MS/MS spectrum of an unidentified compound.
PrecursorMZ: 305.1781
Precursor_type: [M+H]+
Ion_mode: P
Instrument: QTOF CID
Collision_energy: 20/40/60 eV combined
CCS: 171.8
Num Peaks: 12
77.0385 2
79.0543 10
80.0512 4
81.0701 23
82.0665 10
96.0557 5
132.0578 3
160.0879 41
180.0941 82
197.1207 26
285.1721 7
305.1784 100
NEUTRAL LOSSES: FH (hydrogen fluoride) to 285.1721
FORMULA: C16H21FN4O
GROUPS: amide; pyrrolidine
SMILES: N(CC1CC(F)CN1c1cccnn1)C(=O)C1CC=CCC1
